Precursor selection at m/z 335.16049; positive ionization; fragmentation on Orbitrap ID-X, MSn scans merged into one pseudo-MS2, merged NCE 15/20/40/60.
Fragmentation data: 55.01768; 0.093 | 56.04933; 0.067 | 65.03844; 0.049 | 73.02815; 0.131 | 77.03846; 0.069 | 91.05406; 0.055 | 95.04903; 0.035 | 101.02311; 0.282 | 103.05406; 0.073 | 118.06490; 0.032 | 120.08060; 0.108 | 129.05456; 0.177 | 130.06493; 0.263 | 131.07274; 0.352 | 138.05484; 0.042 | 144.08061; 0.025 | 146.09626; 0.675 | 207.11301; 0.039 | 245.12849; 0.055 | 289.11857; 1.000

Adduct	[M+H]+
Candidate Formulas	C17H22N2O5 (+1.0 ppm), C15H24F2N2O2S (+1.7 ppm), C14H26ClF3O3 (+2.9 ppm), C18H18N6O (-3.0 ppm), C12H23ClF4N4 (-4.6 ppm); 27 CHNOPSFCl formulas within 5 ppm
Formula	C17H22N2O5
Fragments	289.11857 C15H17N2O4+, 146.09626 C10H12N+, 131.07274 C9H9N+, 130.06493 C9H8N+, 129.05456 C6H9O3+, 120.08060 C8H10N+, 101.02311 C4H5O3+, 73.02815 C3H5O2+
Rdbe	8
Smiles	CCOC(=O)CCC(=O)NCC1CN(c2ccc(C)cc2)C(=O)O1
